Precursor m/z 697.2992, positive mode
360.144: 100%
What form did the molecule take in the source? [2M+Na]+. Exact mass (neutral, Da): 337.1557. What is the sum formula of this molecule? C17H24ClN3O2. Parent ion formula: C34H48Cl2N6NaO4+. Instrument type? Bruker timsTOF Pro 2. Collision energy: stepped 20/40/60 eV. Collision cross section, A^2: 257.4.
